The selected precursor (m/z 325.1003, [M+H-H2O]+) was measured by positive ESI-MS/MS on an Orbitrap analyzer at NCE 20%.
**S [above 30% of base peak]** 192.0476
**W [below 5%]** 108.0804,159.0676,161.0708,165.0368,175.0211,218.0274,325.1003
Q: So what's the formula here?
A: C18H18N2O3S
Q: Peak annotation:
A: 192.0476 C10H10NOS+, 108.0804 C7H10N+
Q: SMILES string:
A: Cc1ccccc1NC(=O)NCC(O)c1ccc(-c2ccco2)s1
